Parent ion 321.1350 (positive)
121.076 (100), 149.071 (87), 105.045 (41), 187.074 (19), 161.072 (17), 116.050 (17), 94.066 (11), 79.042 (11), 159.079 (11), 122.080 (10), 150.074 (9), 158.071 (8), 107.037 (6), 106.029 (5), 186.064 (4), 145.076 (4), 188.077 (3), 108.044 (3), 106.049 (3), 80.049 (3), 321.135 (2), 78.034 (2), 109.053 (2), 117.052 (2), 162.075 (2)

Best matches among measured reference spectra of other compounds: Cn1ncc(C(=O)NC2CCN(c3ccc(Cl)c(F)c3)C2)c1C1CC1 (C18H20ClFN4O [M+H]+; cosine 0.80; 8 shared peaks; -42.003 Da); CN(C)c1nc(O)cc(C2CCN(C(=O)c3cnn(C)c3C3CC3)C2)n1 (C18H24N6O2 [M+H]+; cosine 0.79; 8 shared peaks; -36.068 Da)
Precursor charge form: [M+H]+
Q: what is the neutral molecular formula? C18H16N4O2
Which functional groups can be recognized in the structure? amide; lactam; nitrile; benzene ring; pyridine
Structure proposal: c1cc(C(=O)NC2CCN(Cc3ccc(C#N)cc3)C2=O)ccn1
Instrument: Bruker timsTOF Pro 2
Energy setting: 40 eV
Collision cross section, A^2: 184.0
